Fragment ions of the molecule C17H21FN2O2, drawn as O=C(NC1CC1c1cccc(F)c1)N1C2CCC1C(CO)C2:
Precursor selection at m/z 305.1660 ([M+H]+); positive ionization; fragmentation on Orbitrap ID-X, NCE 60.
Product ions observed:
[43.0177, 6%] [C2H3O+] [55.0540, 7%] [C4H7+] [56.0493, 4%] [C3H6N+] [67.0540, 100%] [C5H7+] [77.0383, 6%] [C6H5+] [81.0696, 10%] [C6H9+] [82.0648, 10%] [C5H8N+] [91.0539, 42%] [C7H7+] [93.0696, 57%] [C7H9+] [95.0488, 29%] [C6H7O+] [105.0444, 6%] [C6H5N2+] [109.0445, 12%] [C7H6F+] [111.0802, 6%] [C7H11O+] [115.0539, 6%] [C9H7+] [128.1067, 8%] [C7H14NO+] [135.0601, 8%] [C9H8F+]
